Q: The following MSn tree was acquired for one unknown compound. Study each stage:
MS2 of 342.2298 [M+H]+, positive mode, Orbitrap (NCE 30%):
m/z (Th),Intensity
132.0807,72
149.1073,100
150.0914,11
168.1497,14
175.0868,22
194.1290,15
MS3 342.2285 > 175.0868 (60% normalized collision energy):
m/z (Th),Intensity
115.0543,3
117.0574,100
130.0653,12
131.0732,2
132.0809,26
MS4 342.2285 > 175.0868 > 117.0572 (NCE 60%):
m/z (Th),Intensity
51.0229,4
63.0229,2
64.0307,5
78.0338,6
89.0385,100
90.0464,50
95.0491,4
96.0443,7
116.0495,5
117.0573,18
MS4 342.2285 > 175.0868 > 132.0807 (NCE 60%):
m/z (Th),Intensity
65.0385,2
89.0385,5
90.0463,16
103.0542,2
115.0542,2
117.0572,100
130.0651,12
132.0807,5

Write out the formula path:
C19H28N5O+ -(C9H17N3)-> C10H11N2O+ -(C2H4NO)-> C8H7N+
C19H28N5O+ -(C9H17N3)-> C10H11N2O+ -(CHNO)-> C9H10N+
1. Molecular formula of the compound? C19H27N5O
2. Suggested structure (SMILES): CCc1c(NC(=O)NC2CCCc3cccnc32)cnn1CC(C)C
